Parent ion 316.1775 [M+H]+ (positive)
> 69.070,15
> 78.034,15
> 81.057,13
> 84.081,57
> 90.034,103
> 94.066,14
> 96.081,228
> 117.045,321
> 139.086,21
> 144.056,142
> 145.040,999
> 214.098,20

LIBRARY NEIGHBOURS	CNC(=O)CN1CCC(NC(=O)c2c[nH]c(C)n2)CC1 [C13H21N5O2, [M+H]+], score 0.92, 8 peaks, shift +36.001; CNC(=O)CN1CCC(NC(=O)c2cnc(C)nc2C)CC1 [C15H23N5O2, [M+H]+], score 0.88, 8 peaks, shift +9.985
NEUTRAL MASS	315.1695
FORMULA	C16H21N5O2
DIAGNOSTIC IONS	84.081 = tetrahydropyridinium (piperidine type)
GROUPS	amide, tertiary amine, pyridine, piperidine, imidazole
SMILES	C(=O)(NC1CCN(CC(=O)NC)CC1)c1cn2ccccc2n1
INSTRUMENT	Bruker timsTOF Pro 2
COLLISION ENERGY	60 eV
CCS	177.5
